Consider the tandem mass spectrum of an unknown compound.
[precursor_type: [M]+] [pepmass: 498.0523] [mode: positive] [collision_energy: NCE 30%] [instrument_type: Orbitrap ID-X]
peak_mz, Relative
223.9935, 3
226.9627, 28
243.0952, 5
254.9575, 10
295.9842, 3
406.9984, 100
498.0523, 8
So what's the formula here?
C24H21ClN3OS3+
Annotated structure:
CCn1c(=Cc2scc[n+]2Cc2ccccc2)sc(=C2Sc3cc(Cl)ccc3N2C)c1=O
